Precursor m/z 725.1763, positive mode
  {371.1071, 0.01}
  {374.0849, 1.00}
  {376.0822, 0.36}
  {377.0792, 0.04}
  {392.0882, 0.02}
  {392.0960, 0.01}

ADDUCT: [2M+Na]+
FORMULA: C17H16ClF2N3O
PRECURSOR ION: C34H32Cl2F4N6NaO2+
RDBE: 10
INSTRUMENT: Bruker timsTOF Pro 2
COLLISION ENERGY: 40 eV
CCS: 252.7
